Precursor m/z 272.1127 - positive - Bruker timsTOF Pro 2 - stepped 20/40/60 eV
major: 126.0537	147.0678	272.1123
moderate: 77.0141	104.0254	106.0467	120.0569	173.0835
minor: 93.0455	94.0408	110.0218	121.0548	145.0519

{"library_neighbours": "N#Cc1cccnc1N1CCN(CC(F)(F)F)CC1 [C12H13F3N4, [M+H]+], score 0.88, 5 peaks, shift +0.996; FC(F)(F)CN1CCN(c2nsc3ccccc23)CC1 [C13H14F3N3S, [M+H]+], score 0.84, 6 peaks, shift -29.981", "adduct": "[M+H]+", "candidate_formulas": "C6H18FN7S2 (+1.9 ppm), C11H12F3N5 (+3.5 ppm), C13H21NOS2 (-3.8 ppm), C13H18FNO2S (+4.4 ppm); 20 CHNOPSFCl formulas within 10 ppm", "formula": "C11H12F3N5", "fragments": "173.0835 C9H9N4+; 147.0678 C7H7N4+; 126.0537 C4H7F3N+; 120.0569 C6H6N3+; 106.0467 C4H6F2N+; 104.0254 C5H2N3+; 77.0141 C4HN2+", "smiles": "N#Cc1cnc(N2CCN(CC(F)(F)F)CC2)cn1", "name": "5-[4-(2,2,2-trifluoroethyl)piperazin-1-yl]pyrazine-2-carbonitrile"}
